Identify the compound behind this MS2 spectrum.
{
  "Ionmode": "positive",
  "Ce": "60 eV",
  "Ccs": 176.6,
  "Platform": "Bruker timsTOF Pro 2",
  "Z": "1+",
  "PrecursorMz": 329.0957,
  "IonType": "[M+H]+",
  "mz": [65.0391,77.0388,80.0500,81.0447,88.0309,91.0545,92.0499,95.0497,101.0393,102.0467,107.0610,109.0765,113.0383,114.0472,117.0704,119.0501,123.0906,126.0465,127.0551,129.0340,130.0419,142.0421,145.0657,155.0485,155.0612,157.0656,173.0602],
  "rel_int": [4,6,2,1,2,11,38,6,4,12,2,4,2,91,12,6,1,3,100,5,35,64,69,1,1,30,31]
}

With [M+H]+ as the ion type, we get M = 329.0957 - 1.0073 = 328.0884.
Searched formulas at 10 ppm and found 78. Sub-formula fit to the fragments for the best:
C15H10F2N6O 0.0 ppm, 100%
C17H16N2O3S +0.8 ppm, 100%
C7H12ClF3N10 -0.9 ppm, 100%
Fragment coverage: C17H16N2O3S equals C15H10F2N6O. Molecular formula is C17H16N2O3S (+0.8 ppm, RDBE 11).
Working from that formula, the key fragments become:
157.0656 C11H9O+, loss of C6H8N2O2S
145.0657 C10H9O+, loss of C7H8N2O2S
142.0421 C10H6O+, loss of C7H11N2O2S
127.0551 C10H7+, loss of C7H10N2O3S
117.0704 C9H9+, loss of C8H8N2O3S
114.0472 C9H6+, loss of C8H11N2O3S
92.0499 C6H6N+, loss of C11H11NO3S
Result: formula C17H16N2O3S, SMILES COc1ccc(S(=O)(=O)NCc2ccccn2)c2ccccc12
